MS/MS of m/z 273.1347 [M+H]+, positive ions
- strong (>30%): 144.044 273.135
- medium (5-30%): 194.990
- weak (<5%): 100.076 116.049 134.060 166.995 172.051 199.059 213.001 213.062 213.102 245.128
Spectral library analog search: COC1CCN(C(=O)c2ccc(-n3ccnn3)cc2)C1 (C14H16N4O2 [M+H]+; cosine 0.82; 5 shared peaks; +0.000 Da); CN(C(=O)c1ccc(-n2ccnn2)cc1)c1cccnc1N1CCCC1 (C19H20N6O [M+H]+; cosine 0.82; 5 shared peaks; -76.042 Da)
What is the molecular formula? C14H16N4O2
Assign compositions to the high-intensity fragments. 144.044 C9H6NO+
Which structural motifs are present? amide, methoxy, benzene ring, pyrrolidine
Compound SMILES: N1(C(=O)c2cccc(-n3ccnn3)c2)CCC(OC)C1
Best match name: 1-{3-[(3R)-3-methoxypyrrolidine-1-carbonyl]phenyl}-1H-1,2,3-triazole
Which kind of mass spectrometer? Orbitrap ID-X
Collision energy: NCE 20%
